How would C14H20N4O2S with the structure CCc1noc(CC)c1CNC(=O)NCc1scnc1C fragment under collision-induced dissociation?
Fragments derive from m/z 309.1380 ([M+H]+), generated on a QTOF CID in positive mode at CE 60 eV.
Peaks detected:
DOMINANT, over 30%: 155.0280 [C6H7N2OS+]	113.0302 [C5H7NS+]	112.0226 [C5H6NS+] | INTERMEDIATE, 5 to 30%: 100.0228 [C4H6NS+]	86.0072 [C3H4NS+]	85.0117 | MINOR, up to 5%: 127.0333 [C5H7N2S+]	102.0379	95.0611 [C5H7N2+]	82.0667 [C5H8N+]	80.0508 [C5H6N+]	70.9960
Ion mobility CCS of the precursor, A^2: 169.5
